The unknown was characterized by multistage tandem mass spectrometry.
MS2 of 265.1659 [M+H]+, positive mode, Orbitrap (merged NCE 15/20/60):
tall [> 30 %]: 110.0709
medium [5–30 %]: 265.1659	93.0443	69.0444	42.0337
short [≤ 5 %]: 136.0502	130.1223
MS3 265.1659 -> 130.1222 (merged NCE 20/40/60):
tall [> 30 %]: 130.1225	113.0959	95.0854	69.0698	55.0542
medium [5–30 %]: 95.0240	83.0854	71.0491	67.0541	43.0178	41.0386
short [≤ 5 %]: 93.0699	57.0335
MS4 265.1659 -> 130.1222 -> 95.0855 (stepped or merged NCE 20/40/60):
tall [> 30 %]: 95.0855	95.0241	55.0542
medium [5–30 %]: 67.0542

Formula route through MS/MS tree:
C13H21N4O2+ -(C6H5N3O)-> C7H16NO+ -(H5NO)-> C7H11+
{"formula": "C13H20N4O2", "smiles": "Cc1nccc(NC(=O)NC(C)C2CCOCC2)n1"}
